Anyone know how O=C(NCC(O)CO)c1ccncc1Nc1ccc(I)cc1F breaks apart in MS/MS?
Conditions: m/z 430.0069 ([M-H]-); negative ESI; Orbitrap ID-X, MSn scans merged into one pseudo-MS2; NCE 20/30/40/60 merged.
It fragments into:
66.0348 7 [C4H4N-]; 93.0457 100 [C5H5N2-]; 126.9048 86 [I-]; 137.0355 18; 145.0407 2 [C8H5N2O-]
292.9581 2 [C11H6IN2-]; 312.9632 8 [C11H7FIN2-]; 335.9623 5 [C12H7IN3O-]; 356.9524 3; 409.9991 13 [C15H13IN3O3-]
430.0052 29 [C15H14FIN3O3-]
